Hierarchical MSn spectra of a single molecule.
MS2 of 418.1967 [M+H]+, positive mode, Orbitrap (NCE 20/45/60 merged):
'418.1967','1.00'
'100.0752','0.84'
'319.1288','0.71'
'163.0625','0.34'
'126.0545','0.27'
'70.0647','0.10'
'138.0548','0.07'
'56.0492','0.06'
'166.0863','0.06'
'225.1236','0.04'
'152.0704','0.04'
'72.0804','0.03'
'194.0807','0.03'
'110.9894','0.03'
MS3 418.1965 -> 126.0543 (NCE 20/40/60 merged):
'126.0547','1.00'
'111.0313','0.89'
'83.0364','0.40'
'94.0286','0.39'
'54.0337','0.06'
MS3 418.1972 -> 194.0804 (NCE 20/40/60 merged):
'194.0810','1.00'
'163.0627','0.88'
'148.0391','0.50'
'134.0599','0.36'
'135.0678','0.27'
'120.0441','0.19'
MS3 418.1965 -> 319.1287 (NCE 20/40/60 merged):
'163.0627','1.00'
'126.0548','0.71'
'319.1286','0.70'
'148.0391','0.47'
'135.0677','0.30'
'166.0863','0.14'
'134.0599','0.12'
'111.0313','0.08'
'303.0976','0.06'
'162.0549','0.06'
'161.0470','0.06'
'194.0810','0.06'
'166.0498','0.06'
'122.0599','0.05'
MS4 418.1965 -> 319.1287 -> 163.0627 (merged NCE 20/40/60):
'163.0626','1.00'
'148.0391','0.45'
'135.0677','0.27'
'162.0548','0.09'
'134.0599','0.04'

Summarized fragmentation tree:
C21H28N3O6+ -(C15H20N2O4)-> C6H8NO2+
C21H28N3O6+ -(C11H16N2O3)-> C10H12NO3+
C21H28N3O6+ -(C5H9NO)-> C16H19N2O5+ -(C7H10NO3)-> C9H9NO2+
Top-ranked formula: C21H27N3O6. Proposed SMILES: COc1ccc(NC(=O)Cn2cc(OC)c(=O)cc2CN2CCOCC2)cc1OC.
